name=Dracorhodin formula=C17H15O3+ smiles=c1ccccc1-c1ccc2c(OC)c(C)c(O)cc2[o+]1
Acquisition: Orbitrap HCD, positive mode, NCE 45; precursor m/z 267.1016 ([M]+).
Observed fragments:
**strong (>30%)** 252.0784
**medium (5-30%)** 197.0598,207.0808,223.0758,224.0836,251.0707,267.1019
